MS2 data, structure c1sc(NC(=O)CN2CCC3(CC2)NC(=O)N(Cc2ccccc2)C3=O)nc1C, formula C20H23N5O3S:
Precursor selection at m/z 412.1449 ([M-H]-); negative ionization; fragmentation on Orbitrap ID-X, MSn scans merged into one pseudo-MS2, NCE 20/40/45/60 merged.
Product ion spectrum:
strong (>30%): 41.0143 41.9983 52.0191 81.0457 113.0174 242.0933 270.1244 412.1447
